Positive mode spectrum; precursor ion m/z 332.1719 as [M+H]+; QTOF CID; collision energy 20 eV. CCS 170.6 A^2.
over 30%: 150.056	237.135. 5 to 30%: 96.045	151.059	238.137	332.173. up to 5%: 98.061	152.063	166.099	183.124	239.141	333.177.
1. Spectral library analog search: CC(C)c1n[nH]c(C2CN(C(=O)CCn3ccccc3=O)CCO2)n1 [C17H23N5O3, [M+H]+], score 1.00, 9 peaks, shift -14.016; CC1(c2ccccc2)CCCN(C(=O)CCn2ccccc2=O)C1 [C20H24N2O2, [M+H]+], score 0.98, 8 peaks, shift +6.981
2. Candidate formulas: C15H29Cl2F2N (+0.3 ppm), C16H21N5O3 (+0.6 ppm), C10H27Cl2N7O (-2.4 ppm); 35 CHNOPSFCl formulas within 10 ppm
3. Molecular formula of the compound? C16H21N5O3
4. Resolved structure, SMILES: CCc1n[nH]c(C2CN(C(=O)CCn3ccccc3=O)CCO2)n1
